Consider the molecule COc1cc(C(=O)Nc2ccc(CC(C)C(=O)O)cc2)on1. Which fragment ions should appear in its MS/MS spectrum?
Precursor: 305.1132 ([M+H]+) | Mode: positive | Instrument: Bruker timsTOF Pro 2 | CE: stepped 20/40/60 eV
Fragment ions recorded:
231.077 = 100, 259.109 = 69, 107.049 = 50, 126.019 = 29, 287.103 = 23, 118.066 = 10, 115.054 = 9, 132.080 = 9, 100.039 = 9, 91.055 = 8
Ion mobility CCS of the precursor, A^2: 163.8
